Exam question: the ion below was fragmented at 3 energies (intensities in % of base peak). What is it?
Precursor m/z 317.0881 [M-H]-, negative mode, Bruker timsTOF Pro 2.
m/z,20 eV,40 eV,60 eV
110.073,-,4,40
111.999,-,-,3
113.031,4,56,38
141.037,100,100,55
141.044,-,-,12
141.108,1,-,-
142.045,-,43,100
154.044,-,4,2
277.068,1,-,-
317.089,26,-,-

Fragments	142.045 C5H8N3S-; 110.073 C5H8N3-
Formula	C15H15FN4OS
Smiles	CCCc1nnc(SCc2ncc(-c3ccc(F)cc3)o2)[nH]1
